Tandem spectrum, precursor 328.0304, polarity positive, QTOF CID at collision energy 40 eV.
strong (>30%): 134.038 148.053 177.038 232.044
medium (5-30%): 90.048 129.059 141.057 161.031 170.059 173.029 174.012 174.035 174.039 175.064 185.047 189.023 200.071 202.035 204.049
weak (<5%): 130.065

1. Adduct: [M+H]+
2. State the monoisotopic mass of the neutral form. 327.0235
3. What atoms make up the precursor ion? C13H14NO5S2+
4. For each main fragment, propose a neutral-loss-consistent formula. 148.053 C9H8O2+, 134.038 C8H6O2+, 90.048 C7H6+
5. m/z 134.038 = C8H6O2+
6. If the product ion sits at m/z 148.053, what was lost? C4H6NO3S2
7. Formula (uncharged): C13H13NO5S2
8. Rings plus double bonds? 8
9. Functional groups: ester; methoxy; sulfonamide; benzene ring; thiophene
10. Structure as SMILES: COC(=O)c1ccc(S(=O)(=O)Nc2ccsc2)cc1OC
